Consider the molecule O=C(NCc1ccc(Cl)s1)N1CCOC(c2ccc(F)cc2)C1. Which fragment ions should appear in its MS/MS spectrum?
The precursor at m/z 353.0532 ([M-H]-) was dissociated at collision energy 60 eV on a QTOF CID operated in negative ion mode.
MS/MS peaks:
80.981:36[C4HS-] 95.030:88[C6H4F-] 105.035:50[C7H5O-] 119.050:100[C8H7O-] 134.041:91[C8H5FN-] 144.045:40[C9H6NO-] 150.073:60[C9H9FN-]
